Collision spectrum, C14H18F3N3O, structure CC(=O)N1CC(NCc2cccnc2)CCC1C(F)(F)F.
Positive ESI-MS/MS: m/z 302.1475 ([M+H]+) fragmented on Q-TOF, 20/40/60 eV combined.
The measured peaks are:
<peak mz="92.0502" i="24"/>
<peak mz="94.0658" i="46"/>
<peak mz="109.0767" i="5"/>
<peak mz="132.0623" i="4"/>
<peak mz="152.0687" i="100"/>
<peak mz="194.0793" i="9"/>
<peak mz="260.1376" i="7"/>
<peak mz="302.1482" i="50"/>
